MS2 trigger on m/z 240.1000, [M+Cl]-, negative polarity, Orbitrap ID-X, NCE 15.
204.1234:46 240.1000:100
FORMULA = C9H19NO4
NEUTRAL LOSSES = ClH (hydrogen chloride) to 204.1234
CLASS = Fatty amides
GROUPS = amide, alcohol
SMILES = CC(C)(CO)C(O)C(=O)NCCCO
